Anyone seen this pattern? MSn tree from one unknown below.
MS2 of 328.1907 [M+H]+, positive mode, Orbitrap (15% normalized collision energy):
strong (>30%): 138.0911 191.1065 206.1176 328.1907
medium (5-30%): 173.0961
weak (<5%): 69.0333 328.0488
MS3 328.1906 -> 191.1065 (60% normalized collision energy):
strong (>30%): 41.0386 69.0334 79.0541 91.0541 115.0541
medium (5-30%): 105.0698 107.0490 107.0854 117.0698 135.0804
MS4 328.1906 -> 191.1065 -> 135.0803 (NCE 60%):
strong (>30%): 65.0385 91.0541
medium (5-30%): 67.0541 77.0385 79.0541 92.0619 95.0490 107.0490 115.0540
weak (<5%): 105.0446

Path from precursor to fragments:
C20H26NO3+ -(C8H11NO)-> C12H15O2+ -(C3H4O)-> C9H11O+
Q: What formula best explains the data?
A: C20H25NO3
Q: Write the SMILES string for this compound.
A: CCc1ccc(OCCCC(=O)Nc2cc(C)ccc2OC)cc1
Q: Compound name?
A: 4-(4-ethylphenoxy)-N-(2-methoxy-5-methylphenyl)butanamide
